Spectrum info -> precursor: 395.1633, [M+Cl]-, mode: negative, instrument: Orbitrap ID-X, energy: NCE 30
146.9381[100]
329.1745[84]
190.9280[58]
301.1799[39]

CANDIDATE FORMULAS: C17H24F4N4 (+0.5 ppm), C21H28O5 (+0.6 ppm), C14H28N6O3S (-1.3 ppm), C22H32S2 (-1.8 ppm), C16H31F3O3S (-1.9 ppm); 26 CHNOPSFCl formulas within 5 ppm
FORMULA: C21H28O5
FRAGMENTS: 329.1745 C20H25O4-, 301.1799 C19H25O3-
NP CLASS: Terpenoids; Steroids
SMILES: CC12CCC(=O)C=C1CCC1C2C(=O)CC2(C)C1CCC2(O)C(=O)CO
NAME: cortisone
